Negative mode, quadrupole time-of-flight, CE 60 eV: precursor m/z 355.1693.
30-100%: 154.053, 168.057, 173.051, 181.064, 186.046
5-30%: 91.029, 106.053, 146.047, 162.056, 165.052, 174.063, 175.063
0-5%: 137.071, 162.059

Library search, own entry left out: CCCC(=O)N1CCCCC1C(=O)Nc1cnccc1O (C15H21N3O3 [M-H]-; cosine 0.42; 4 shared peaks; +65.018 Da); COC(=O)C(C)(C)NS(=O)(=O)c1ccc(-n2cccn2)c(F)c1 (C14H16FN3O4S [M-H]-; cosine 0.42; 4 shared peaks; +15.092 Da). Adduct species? [M-H]-. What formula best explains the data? C18H21FN6O. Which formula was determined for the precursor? C18H20FN6O-. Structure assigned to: 4-[(3S,4S)-1-{[3-(2-fluorophenyl)-1H-pyrazol-4-yl]methyl}-4-methoxypyrrolidin-3-yl]-1-methyl-1H-1,2,3-triazole. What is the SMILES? COC1CN(Cc2c[nH]nc2-c2ccccc2F)CC1c1cn(C)nn1.
